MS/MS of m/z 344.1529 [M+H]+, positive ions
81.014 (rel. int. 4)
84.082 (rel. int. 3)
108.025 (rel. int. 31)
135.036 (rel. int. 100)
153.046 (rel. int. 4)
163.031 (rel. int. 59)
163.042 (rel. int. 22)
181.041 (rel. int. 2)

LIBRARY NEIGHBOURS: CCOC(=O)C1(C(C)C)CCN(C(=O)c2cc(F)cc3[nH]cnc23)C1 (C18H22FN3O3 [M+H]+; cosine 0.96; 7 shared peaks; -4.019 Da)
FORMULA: C17H18FN5O2
DIAGNOSTIC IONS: 84.082 = tetrahydropyridinium (piperidine type)
SMILES: c1c(F)cc2[nH]cnc2c1C(=O)N1CCCCC1c1noc(CC)n1
INSTRUMENT: Bruker timsTOF Pro 2
COLLISION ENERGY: 60 eV
CCS: 181.8
